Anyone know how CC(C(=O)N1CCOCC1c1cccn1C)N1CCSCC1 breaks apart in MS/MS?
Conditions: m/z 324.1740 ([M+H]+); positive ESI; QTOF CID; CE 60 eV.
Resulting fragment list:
strong (>30%): 102.0376 [C4H8NS+] 130.0691 [C6H12NS+]
medium (5-30%): 74.0062 [C2H4NS+] 94.0655 [C6H8N+] 96.0811 [C6H10N+]
weak (<5%): 81.0576 [C5H7N+] 82.0649 [C5H8N+] 87.0265 [C4H7S+] 124.0762 [C7H10NO+]
